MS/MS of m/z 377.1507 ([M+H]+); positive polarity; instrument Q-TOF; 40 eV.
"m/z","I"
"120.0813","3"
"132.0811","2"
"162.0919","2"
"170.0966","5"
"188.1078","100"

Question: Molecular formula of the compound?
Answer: C22H20N2O4
Question: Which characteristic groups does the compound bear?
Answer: amide; lactam; benzene ring
Question: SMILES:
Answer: CC(NC(=O)c1cc(=O)c2ccccc2o1)c1ccc(N2CCCC2=O)cc1
